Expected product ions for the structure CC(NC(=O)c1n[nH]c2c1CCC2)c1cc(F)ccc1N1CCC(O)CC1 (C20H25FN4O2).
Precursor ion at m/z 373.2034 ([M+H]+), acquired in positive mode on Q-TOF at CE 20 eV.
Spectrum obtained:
strong (>30%): 222.1293 [C13H17FNO+] 373.2039 [C20H26FN4O2+]
medium (5-30%): 178.0981 196.1137 [C11H15FNO+] 204.1189 [C13H15FN+]
weak (<5%): 135.0555 [C7H7N2O+]
CCS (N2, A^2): 192.4
